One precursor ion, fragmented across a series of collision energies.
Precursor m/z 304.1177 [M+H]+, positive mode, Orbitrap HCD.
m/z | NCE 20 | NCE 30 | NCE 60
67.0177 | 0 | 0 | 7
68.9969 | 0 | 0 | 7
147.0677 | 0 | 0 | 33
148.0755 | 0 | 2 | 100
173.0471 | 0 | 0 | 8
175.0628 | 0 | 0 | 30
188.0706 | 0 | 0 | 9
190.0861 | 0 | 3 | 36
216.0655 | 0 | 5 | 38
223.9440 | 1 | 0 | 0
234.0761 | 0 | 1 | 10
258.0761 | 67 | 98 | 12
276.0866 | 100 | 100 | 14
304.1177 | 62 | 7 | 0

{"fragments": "276.0866 C14H14NO5+; 258.0761 C14H12NO4+; 216.0655 C12H10NO3+; 190.0861 C11H12NO2+", "formula": "C16H17NO5", "smiles": "C(C)OC(=O)c1c(O)cc(=O)n(-c2ccc(OC)cc2)c1C"}
